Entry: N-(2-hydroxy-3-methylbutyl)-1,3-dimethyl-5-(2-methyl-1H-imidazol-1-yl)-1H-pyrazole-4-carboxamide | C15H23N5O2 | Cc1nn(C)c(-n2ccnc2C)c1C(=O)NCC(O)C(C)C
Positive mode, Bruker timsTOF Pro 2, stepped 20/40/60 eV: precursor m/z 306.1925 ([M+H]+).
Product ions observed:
mzs: [306.1933, 288.1829, 221.1057, 220.1202, 203.0936, 188.0703, 175.0981, 162.0670, 134.0676, 133.0401, 119.0508, 118.0335, 107.0608, 93.0456, 80.0499]
intensities: [100, 10, 3, 2, 89, 3, 8, 59, 23, 3, 6, 4, 4, 4, 3]
